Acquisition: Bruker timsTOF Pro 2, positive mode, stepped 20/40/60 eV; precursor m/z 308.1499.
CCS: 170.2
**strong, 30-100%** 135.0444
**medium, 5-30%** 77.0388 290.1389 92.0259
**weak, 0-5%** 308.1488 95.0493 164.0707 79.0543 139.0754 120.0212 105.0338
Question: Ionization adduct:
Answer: [M+H]+
Question: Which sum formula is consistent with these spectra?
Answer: C16H21NO5
Question: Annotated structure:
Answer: COc1ccccc1C(=O)NCC(C(=O)O)C1CCOCC1
Question: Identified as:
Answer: 3-[(2-methoxyphenyl)formamido]-2-(oxan-4-yl)propanoic acid
